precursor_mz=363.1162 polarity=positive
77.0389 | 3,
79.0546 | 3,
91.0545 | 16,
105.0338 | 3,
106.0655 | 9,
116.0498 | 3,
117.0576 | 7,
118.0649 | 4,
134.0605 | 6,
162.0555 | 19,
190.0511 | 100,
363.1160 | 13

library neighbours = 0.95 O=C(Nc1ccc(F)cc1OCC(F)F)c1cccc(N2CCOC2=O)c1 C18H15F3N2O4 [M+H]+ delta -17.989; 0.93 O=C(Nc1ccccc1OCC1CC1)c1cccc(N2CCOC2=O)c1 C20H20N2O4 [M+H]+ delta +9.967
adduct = [M+H]+
formula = C18H16F2N2O4
fragments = 162.0555 C9H8NO2+; 106.0655 C7H8N+; 91.0545 C7H7+
diagnostic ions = 105.0338 = benzoyl; 77.0389 = phenyl
smiles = O=C(Nc1ccccc1OCC(F)F)c1cccc(N2CCOC2=O)c1
instrument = Bruker timsTOF Pro 2
collision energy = 20/40/60 eV combined
ccs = 180.5
